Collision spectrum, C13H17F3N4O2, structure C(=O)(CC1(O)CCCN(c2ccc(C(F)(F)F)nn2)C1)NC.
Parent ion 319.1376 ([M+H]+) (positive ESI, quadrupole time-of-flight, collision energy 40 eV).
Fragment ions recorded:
strong (>30%): 242.0906 [C11H11F3N3+]
medium (5-30%): 79.0546 [C6H7+] 81.0701 [C6H9+] 138.0925 164.0438 [C5H5F3N3+] 176.0437 [C6H5F3N3+] 242.0544 [C10H7F3N3O+] 270.0852 [C12H11F3N3O+]
Collision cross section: 166.7
